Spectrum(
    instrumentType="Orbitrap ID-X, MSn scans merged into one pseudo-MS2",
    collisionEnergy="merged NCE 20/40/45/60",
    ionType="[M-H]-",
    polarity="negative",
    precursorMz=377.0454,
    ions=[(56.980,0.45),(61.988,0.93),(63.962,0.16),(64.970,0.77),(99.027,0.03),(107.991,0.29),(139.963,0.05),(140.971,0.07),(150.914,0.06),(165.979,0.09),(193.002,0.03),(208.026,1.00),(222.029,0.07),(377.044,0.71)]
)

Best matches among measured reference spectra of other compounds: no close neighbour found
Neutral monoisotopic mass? 378.0530
Give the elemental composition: C17H18N2O2S3
What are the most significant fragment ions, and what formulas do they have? 208.026 C10H10NS2-, 165.979 C7H4NS2-, 107.991 C5H2NS-, 64.970 HO2S-, 63.962 O2S-
Which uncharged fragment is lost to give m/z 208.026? C7H7NO2S
Library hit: N-BENZYL-4-[4-(PROPAN-2-YL)-1,3-THIAZOL-2-YL]THIOPHENE-2-SULFONAMIDE
Compound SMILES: CC(C)c1csc(-c2csc(S(=O)(=O)NCc3ccccc3)c2)n1
